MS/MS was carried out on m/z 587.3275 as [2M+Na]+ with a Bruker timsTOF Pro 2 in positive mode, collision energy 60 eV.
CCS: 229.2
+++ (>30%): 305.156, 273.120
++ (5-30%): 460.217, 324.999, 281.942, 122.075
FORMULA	C13H22N4O3
PRECURSOR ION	C26H44N8NaO6+
RDBE	5
SMILES	OC(=O)CC(CNC(=O)Cc1nc(C)n[nH]1)CC(C)C
